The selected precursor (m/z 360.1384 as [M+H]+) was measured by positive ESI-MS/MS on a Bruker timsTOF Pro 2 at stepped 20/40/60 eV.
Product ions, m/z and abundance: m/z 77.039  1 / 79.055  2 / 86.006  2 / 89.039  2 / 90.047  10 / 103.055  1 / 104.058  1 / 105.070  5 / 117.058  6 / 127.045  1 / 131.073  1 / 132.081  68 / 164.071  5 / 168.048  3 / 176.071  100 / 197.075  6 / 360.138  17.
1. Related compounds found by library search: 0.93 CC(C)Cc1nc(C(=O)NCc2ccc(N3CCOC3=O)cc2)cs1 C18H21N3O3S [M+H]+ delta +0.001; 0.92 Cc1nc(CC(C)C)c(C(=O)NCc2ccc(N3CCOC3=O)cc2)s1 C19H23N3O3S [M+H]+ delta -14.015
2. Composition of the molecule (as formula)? C18H21N3O3S
3. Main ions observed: 197.075 C9H13N2OS+, 176.071 C10H10NO2+, 168.048 C8H10NOS+, 164.071 C9H10NO2+, 132.081 C9H10N+, 117.058 C8H7N+, 90.047 C7H6+
4. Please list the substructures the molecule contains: amide, carbamate, benzene ring, thiazole
5. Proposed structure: CC(C)(C)c1ncc(C(=O)NCc2ccc(N3CCOC3=O)cc2)s1
